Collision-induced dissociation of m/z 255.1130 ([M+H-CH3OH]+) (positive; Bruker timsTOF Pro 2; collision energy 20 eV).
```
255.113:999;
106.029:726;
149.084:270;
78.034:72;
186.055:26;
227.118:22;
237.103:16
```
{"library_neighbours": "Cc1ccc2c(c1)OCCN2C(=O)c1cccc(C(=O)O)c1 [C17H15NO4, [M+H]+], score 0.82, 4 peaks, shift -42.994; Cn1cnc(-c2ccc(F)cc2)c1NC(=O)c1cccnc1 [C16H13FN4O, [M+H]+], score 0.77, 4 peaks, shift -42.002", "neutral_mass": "286.1317", "candidate_formulas": "C16H18N2O3 (+0.7 ppm), C8H22N4O5S (+3.0 ppm), C11H18F4N2O2 (+5.2 ppm), C9H23FN4OS2 (+7.7 ppm), C12H24ClFO4 (-9.7 ppm); 31 CHNOPSFCl formulas within 10 ppm", "formula": "C16H18N2O3", "precursor_ion": "C15H15N2O2+", "fragments": "149.084 C9H11NO+, 106.029 C6H4NO+, 78.034 C5H4N+", "smiles": "COCc1ccc(C2CCCN2C(=O)c2cccnc2)o1"}
